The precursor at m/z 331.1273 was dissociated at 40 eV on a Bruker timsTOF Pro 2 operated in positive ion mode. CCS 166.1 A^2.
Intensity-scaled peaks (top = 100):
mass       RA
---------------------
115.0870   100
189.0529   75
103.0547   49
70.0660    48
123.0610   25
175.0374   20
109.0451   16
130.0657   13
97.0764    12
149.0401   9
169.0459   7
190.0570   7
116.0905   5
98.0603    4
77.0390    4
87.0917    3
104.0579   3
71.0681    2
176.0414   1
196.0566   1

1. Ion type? [M+H]+
2. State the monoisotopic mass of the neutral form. 330.1191
3. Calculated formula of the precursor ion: C15H18F3N2O3+
4. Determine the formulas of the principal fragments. 189.0529 C9H8F3O+, 175.0374 C8H6F3O+, 169.0459 C9H7F2O+, 149.0401 C9H6FO+, 115.0870 C5H11N2O+, 103.0547 C8H7+, 97.0764 C5H9N2+, 70.0660 C4H8N+
5. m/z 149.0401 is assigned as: C9H6FO+
6. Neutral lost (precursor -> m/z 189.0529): C6H10N2O2
7. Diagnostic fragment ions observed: 77.0390 = phenyl
8. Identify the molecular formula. C15H17F3N2O3
9. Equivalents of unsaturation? 7
10. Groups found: amide, lactam, benzene ring, trifluoromethyl
11. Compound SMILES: C(Cc1ccccc1OC(F)(F)F)C(=O)NC1CCCNC1=O
